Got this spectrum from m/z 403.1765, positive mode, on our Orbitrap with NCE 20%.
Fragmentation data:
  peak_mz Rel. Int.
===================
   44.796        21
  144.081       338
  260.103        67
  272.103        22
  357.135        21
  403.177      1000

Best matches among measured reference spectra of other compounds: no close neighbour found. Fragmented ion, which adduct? [M+H]+. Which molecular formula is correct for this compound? C23H22N4O3. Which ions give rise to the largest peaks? 260.103 C13H14N3O3+; 144.081 C10H10N+. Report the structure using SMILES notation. C(CNc1cc(=O)n(-c2ccccc2)nc1C(=O)OCC)c1c[nH]c2ccccc12.
